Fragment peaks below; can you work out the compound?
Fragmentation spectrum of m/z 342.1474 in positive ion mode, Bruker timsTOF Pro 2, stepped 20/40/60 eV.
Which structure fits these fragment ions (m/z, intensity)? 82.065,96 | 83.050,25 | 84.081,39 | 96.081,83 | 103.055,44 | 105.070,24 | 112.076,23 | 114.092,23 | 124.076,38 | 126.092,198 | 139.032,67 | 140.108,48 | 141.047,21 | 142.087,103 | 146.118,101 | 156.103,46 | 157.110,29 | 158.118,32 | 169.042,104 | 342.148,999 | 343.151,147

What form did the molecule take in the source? [M+H]+
Assigned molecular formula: C17H24ClNO4
Identify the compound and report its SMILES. COCC1(CO)CCN(C(=O)COc2cc(C)c(Cl)c(C)c2)C1
Identity: 2-(4-chloro-3,5-dimethylphenoxy)-1-[3-(hydroxymethyl)-3-(methoxymethyl)pyrrolidin-1-yl]ethan-1-one
